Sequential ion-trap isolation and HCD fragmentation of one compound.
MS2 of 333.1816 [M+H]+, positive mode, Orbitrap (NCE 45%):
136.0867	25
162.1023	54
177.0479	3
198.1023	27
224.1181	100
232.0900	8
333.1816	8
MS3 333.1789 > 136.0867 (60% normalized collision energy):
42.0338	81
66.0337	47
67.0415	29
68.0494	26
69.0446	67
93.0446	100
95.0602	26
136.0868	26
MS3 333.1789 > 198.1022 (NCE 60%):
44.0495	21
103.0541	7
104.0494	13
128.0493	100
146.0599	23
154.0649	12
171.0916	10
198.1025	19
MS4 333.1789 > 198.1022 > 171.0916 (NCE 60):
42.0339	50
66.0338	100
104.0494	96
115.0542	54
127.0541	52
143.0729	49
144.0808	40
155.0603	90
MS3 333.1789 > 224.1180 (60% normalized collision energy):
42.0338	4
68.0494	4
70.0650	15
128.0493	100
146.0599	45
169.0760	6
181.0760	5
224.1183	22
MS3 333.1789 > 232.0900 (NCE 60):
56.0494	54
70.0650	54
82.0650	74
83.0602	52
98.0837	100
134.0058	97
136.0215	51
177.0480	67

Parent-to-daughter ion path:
C19H21N6+ -(C12H11N3)-> C7H10N3+
C19H21N6+ -(C7H9N3)-> C12H12N3+ -(CHN)-> C11H11N2+
C19H21N6+ -(C5H7N3)-> C14H14N3+
Formula: C19H20N6
Smiles: Cc1nccc(N2CCN(c3cc(-c4ccccc4)ncn3)CC2)n1
